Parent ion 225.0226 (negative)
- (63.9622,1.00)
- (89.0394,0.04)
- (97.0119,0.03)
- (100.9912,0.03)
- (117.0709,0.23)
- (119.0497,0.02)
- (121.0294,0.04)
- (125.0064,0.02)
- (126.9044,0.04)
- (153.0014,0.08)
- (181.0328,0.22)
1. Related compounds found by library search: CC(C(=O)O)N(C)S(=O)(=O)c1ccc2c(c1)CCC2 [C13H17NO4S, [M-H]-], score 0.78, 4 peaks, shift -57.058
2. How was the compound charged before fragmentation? [M-H]-
3. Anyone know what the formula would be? C10H10O4S
4. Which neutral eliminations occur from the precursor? CO2 (carbon dioxide) to 181.0328
5. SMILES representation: O=C(O)c1ccc2c(c1)CCCS2(=O)=O
6. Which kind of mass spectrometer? Orbitrap ID-X
7. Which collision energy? NCE 60%
